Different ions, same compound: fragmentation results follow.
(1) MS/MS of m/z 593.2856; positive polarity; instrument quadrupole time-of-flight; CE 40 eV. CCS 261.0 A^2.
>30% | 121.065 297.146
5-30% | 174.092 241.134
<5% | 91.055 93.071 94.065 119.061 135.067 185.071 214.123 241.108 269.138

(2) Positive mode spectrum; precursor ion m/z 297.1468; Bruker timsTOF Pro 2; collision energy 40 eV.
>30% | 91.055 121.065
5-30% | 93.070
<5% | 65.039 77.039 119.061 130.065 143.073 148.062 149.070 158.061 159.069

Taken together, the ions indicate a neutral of 296.1392 from 593.2856 as [2M+H]+, 296.1395 from 297.1468 as [M+H]+.
Which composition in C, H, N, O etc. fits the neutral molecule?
C15H16N6O
Which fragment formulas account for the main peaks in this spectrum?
from the [2M+H]+ precursor, 297.146 C15H17N6O+; 174.092 C11H12NO+; 121.065 C8H9O+; 91.055 C7H7+
Which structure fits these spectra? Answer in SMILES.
COc1ccccc1CN(c1ccc2nnnn2n1)C1CC1
